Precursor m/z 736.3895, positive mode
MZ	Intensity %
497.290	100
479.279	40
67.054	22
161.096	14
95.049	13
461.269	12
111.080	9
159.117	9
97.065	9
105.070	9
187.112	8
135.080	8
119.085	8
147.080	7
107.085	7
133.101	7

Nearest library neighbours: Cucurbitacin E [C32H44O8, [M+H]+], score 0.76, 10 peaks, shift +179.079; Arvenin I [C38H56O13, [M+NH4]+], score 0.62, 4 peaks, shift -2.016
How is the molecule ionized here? [M+NH4]+
Proposed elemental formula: C38H54O13
Rings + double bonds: 12
Which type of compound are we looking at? Steroids and steroid derivatives / Steroidal glycosides
Biosynthesis-based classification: Terpenoids; Triterpenoids
Substructure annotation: ester, ketone, alcohol, glycoside, steroid-type tetracycle
Putative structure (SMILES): CC(=O)OC(C)(C)C=CC(=O)C(C)(O)C1C(O)CC2(C)C3CC=C4C(C=C(OC5OC(CO)C(O)C(O)C5O)C(=O)C4(C)C)C3(C)C(=O)CC12C
Common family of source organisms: Cucurbitaceae
MS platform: Orbitrap ID-X
Energy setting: stepped or merged NCE 15/20/60
